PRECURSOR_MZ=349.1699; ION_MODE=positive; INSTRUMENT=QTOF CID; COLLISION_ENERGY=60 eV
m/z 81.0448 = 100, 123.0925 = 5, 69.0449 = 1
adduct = [M+H]+
candidate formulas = C17H24N4O2S (+1.8 ppm), C19H25ClN2O2 (+6.2 ppm), C16H23F3N2O3 (-9.9 ppm); 58 CHNOPSFCl formulas within 10 ppm
formula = C17H24N4O2S
precursor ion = C17H25N4O2S+
smiles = Cc1c(NCc2nccn2C(C)C)cccc1S(=O)(=O)NC1CC1
